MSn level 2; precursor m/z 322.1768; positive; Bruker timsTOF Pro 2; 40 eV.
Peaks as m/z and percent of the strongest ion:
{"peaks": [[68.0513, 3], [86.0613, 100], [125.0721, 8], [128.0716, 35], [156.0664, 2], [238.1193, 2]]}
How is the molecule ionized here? [M+H]+. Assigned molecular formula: C16H23N3O4. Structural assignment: CC(=O)N1CC(O)CC1C(=O)NCc1ccnc(OC(C)C)c1.
